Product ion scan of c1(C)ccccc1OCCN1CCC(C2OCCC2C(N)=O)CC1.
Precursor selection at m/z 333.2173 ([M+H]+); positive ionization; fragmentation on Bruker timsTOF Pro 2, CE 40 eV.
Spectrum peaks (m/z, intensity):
"Ion m/z","Height","Annotation"
"84.082","62.8","C5H10N+"
"91.055","11.4","C7H7+"
"112.076","12.5","C6H10NO+"
"122.097","13.3","C8H12N+"
"135.082","29.9","C9H11O+"
"152.108","12.9","C9H14NO+"
"153.081","17.0","C8H11NO2+"
"154.124","74.0","C9H16NO+"
"164.108","45.0","C10H14NO+"
"170.118","11.3","C9H16NO2+"
"180.139","12.8","C11H18NO+"
"208.134","21.3","C12H18NO2+"
"225.161","100.0","C12H21N2O2+"
"316.192","28.1","C19H26NO3+"
"333.218","71.2","C19H29N2O3+"
